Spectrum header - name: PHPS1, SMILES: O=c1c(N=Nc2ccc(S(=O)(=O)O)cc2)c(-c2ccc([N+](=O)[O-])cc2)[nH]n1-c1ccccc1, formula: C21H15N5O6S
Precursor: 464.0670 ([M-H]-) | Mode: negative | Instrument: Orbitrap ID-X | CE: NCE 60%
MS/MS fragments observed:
strong (>30%): 170.9995
medium (5-30%): 107.0374 117.0456 155.9886
weak (<5%): 79.9571 142.0411 265.0727
